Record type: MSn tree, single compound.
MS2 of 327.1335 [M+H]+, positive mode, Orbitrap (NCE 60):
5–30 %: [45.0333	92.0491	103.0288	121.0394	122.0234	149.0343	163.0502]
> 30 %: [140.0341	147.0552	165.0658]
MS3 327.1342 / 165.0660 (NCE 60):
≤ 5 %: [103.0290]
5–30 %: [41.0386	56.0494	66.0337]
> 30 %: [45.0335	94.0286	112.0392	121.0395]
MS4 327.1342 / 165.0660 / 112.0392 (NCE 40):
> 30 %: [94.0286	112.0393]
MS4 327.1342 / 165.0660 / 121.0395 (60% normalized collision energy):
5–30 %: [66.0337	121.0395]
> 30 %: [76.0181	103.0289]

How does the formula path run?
C18H19N2O4+, minus C10H10O2 gives C8H9N2O2+, minus C3H3N gives C5H6NO2+
C18H19N2O4+, minus C10H10O2 gives C8H9N2O2+, minus C2H4O gives C6H5N2O+
Identify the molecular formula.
C18H18N2O4
Enter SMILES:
COC(=O)c1cccc(C(=O)N2CCOc3ccccc3C2C)n1
